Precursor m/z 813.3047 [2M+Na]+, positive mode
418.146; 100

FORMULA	C18H20F3N5O2
FRAGMENTS	418.146 C18H20F3N5NaO2+
INSTRUMENT	Bruker timsTOF Pro 2
COLLISION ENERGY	20/40/60 eV combined
CCS	259.3
